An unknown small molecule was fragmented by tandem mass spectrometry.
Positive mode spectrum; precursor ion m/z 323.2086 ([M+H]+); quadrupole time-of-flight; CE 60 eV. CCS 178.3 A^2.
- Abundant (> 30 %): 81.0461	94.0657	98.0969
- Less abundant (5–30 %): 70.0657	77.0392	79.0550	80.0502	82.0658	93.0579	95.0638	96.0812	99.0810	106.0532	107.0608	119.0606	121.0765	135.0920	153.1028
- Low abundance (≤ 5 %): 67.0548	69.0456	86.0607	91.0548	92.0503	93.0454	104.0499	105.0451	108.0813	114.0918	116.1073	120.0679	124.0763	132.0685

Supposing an [M+H]+ ion, M works out to 323.2086 - 1.0073 = 322.2013 Da.
Mass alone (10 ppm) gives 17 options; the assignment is C16H26N4O3, error +2.6 ppm, RDBE 6.
Given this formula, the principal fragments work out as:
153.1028 C8H13N2O+, loss of C8H14N2O2
121.0765 C7H9N2+, loss of C9H18N2O3
107.0608 C6H7N2+, loss of C10H20N2O3
99.0810 C6H11O+, loss of C10H16N4O2
98.0969 C6H12N+, loss of C10H15N3O3
94.0657 C6H8N+, loss of C10H19N3O3
81.0461 C4H5N2+, loss of C12H22N2O3
80.0502 C5H6N+, loss of C11H21N3O3
70.0657 C4H8N+, loss of C12H19N3O3
Pretty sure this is c1n[nH]cc1C1OCCCC1CNC(=O)N1CCCC(O)C1C - formula checks out as C16H26N4O3.
